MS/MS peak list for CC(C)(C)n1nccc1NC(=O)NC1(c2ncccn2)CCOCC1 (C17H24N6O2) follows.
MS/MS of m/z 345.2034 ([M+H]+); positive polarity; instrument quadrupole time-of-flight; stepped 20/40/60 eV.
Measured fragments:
(82.0407;58) C3H4N3+
(84.0563;71) C3H6N3+
(110.0360;1000) C4H4N3O+
(118.0535;195) C7H6N2+
(133.0772;787) C8H9N2+
(135.0927;69) C8H11N2+
(163.0880;572) C9H11N2O+
(166.0987;198) C8H12N3O+
(180.1143;614) C9H14N3O+
(206.0928;54) C10H12N3O2+
(289.1411;88) C13H17N6O2+
(345.2038;85) C17H25N6O2+
Collision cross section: 179.7
